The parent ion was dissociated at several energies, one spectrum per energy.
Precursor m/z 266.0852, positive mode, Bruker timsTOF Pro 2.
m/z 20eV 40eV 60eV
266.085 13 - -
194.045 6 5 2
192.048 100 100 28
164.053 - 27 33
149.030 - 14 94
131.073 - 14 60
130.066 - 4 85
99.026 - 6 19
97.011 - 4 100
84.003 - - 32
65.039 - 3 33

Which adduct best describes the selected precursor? [M+H]+
Which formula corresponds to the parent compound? C13H15NO3S
SMILES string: CCOC(=O)C(C)(C)c1csc(-c2ccco2)n1
